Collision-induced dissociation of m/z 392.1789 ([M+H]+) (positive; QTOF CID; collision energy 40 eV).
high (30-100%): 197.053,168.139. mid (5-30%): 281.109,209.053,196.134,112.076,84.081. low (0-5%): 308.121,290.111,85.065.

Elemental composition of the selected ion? C20H24F2N3O3+
Base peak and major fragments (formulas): 308.121 C15H16F2N3O2+; 281.109 C14H15F2N2O2+; 209.053 C10H7F2N2O+; 197.053 C9H7F2N2O+; 168.139 C10H18NO+; 112.076 C6H10NO+; 85.065 C5H9O+; 84.081 C5H10N+
Deduce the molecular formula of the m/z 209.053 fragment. C10H7F2N2O+
Proposed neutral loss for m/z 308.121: C5H8O
Key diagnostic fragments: 84.081 = tetrahydropyridinium (piperidine type)
Elemental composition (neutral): C20H23F2N3O3
What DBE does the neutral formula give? 10
Which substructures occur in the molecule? amide, benzene ring, piperidine, aryl fluoride
Elucidated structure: CC(C)(C)C(=O)N1CCCC(C(=O)Nc2nc(-c3c(F)cccc3F)co2)C1
